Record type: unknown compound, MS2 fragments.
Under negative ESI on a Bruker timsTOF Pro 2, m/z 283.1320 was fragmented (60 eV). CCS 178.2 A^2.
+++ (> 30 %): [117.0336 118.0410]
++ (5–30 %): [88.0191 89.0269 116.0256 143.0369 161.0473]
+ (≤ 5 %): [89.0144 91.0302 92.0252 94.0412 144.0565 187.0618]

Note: [M-H]- assumed; M = 283.1320 + 1.0073 = 284.1393 Da.
26 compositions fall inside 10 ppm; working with C14H16N6O (+2.5 ppm; RDBE 10).
Formulas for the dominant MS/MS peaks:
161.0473 C7H5N4O-, loss of C7H10N2
143.0369 C7H3N4-, loss of C7H12N2O
118.0410 C6H4N3-, loss of C8H11N3O
116.0256 C6H2N3-, loss of C8H13N3O
89.0269 C6H3N-, loss of C8H12N5O
88.0191 C6H2N-, loss of C8H13N5O
Product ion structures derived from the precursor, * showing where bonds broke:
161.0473 *NC(=O)c1cnc2[nH]ncc2c1
118.0410 *c1cnc2[nH]ncc2c1
116.0256 *c1cnc2[nH]ncc2c1
Output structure CCn1cc(C(C)NC(=O)c2cnc3[nH]ncc3c2)cn1, formula C14H16N6O.
